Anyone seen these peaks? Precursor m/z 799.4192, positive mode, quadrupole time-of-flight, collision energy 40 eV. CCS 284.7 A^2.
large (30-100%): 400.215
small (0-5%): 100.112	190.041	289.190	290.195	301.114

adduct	[2M+H]+
formula	C21H26FN5O2
precursor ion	C42H53F2N10O4+
smiles	CC1CCCN(C(=O)C2CCN(C(=O)c3ccc(-n4cncn4)c(F)c3)CC2)C1
